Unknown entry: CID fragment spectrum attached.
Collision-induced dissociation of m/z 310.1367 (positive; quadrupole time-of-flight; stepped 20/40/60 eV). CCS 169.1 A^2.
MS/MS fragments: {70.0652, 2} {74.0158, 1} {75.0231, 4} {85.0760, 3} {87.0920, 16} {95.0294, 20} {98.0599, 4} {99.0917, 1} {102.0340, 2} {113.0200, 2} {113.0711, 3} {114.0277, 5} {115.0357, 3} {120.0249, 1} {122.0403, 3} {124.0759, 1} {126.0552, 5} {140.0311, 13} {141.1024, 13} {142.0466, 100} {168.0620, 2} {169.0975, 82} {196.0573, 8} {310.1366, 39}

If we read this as [M+H]+, the neutral should be 310.1367 - 1.0073 = 309.1294 Da.
At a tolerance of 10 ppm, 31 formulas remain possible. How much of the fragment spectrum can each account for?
C10H23N5O2S2 +0.3 ppm, 88%
C15H17F2N3O2 +1.7 ppm, 100%
C10H20FN5O3S +7.6 ppm, 93%
Second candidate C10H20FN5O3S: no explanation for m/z 113.0200. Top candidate C15H17F2N3O2: C6H3F2+.
We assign C15H17F2N3O2, which fits the MS/MS peaks best (+1.7 ppm; RDBE = 8).
Subformula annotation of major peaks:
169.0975 C8H13N2O2+, loss of C7H5F2N
142.0466 C7H6F2N+, loss of C8H12N2O2
141.1024 C7H13N2O+, loss of C8H5F2NO
95.0294 C6H4F+, loss of C9H14FN3O2
87.0920 C4H11N2+, loss of C11H7F2NO2
Note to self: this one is O=C(C1CC(=O)N(c2ccc(F)cc2F)C1)N1CCNCC1, C15H17F2N3O2.
